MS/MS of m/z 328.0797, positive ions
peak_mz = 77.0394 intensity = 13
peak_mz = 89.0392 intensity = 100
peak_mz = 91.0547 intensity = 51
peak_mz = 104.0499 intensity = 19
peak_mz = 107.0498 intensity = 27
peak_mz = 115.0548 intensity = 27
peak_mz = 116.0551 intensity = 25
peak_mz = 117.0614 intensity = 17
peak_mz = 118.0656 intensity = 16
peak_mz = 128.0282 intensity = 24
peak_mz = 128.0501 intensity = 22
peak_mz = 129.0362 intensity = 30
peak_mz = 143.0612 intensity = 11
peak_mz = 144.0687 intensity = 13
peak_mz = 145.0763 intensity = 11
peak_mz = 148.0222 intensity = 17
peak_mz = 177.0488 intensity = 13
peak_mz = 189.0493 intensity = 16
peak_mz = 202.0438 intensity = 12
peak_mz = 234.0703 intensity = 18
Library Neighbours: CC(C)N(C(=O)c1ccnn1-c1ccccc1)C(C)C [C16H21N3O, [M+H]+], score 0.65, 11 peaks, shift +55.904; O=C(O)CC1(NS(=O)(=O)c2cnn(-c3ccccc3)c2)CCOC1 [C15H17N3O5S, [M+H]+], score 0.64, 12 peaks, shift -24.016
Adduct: [M+H]+
Formula: C13H17N3O3S2
Fragments: 129.0362 C6H9OS+, 128.0282 C4H6N3S+, 115.0548 C9H7+, 107.0498 C7H7O+, 91.0547 C7H7+, 89.0392 C7H5+, 77.0394 C6H5+
Diagnostic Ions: 91.0547 = benzyl/tropylium; 77.0394 = phenyl
Smiles: CCOCc1cccc(S(=O)(=O)N(C)c2nnc(C)s2)c1
Instrument: Bruker timsTOF Pro 2
Collision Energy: 40 eV
